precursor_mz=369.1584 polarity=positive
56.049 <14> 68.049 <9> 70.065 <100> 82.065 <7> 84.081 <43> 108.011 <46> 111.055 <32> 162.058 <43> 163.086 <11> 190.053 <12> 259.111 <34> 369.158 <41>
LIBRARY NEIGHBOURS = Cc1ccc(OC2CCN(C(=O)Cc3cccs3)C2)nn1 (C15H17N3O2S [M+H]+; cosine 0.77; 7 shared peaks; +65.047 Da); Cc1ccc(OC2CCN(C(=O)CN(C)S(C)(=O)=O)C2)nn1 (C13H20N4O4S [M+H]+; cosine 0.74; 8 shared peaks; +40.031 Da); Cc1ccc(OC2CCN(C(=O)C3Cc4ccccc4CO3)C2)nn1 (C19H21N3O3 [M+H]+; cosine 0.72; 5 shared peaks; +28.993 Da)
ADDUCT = [M+H]+
FORMULA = C16H24N4O4S
SMILES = Cc1ccc(OC2CCN(C(=O)C3CCN(S(C)(=O)=O)CC3)C2)nn1
INSTRUMENT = Orbitrap ID-X, MSn scans merged into one pseudo-MS2
COLLISION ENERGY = stepped or merged NCE 20/30/40/60
